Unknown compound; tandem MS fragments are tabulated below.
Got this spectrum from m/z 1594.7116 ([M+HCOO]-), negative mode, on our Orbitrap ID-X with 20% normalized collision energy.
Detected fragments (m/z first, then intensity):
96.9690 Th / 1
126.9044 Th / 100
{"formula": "C35H44I6N6O15", "smiles": "C(C(O)CN(C(C)=O)c1c(I)c(C(=O)NCC(O)CO)c(I)c(C(=O)NCC(O)CO)c1I)N(C(C)=O)c1c(I)c(C(=O)NCC(O)CO)c(I)c(C(=O)NCC(O)CO)c1I", "name": "iodixanol"}
